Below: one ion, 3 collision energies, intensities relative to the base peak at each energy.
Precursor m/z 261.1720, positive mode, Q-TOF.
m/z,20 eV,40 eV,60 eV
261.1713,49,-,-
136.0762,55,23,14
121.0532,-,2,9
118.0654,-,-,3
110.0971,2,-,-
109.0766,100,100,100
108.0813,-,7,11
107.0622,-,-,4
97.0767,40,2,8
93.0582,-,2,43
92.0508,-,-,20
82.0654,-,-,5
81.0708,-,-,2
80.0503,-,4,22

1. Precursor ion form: [M+H]+
2. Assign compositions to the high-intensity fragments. 136.0762 C8H10NO+, 109.0766 C6H9N2+, 108.0813 C7H10N+, 97.0767 C5H9N2+, 93.0582 C6H7N+, 92.0508 C6H6N+, 80.0503 C5H6N+
3. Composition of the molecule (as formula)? C14H20N4O
4. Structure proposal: Cc1c(CNC(=O)c2cc[nH]c2C(C)C)cnn1C
